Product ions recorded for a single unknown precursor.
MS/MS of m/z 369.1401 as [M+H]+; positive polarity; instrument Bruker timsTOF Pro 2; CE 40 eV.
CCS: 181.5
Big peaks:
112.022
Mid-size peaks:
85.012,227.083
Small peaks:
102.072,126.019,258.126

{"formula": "C16H21FN4O3S", "smiles": "COc1cc(C(=O)N(C)CC2CC(F)CN2Cc2scnc2C)on1"}
